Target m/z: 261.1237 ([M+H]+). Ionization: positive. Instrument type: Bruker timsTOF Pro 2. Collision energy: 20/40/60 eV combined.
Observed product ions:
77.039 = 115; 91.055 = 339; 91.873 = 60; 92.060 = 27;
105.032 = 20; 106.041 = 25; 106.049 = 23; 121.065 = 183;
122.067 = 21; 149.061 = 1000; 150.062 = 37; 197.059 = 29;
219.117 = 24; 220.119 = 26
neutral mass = 260.1161
precursor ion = C14H17N2O3+
diagnostic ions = 105.032 = benzoyl, 77.039 = phenyl
formula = C14H16N2O3
rdbe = 8
smiles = COc1cc(C(=O)Nc2c(C)noc2C)ccc1C
